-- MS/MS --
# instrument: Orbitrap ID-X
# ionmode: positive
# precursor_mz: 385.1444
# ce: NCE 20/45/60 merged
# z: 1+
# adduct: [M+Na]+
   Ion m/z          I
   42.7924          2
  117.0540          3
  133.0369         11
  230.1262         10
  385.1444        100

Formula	C18H20F2N4O2
Rdbe	10
Groups	urea, benzene ring, piperidine, pyrimidine, aryl fluoride
Smiles	Cc1cnc(OCC2CCCN(C(=O)Nc3c(F)cccc3F)C2)nc1
